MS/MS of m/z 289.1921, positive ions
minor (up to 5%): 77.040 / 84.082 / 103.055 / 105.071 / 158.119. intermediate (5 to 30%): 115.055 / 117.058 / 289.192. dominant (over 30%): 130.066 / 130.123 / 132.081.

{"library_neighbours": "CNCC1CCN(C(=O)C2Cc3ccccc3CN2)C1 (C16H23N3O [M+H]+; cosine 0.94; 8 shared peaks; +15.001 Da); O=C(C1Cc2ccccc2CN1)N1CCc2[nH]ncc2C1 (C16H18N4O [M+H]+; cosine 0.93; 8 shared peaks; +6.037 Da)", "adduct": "[M+H]+", "formula": "C17H24N2O2", "fragments": "132.081 C9H10N+, 130.123 C7H16NO+, 130.066 C9H8N+", "rdbe": "7", "smiles": "CCOCC1CCN(C(=O)C2Cc3ccccc3CN2)C1", "name": "3-[3-(ethoxymethyl)pyrrolidine-1-carbonyl]-1,2,3,4-tetrahydroisoquinoline", "instrument": "Bruker timsTOF Pro 2", "collision_energy": "20/40/60 eV combined"}
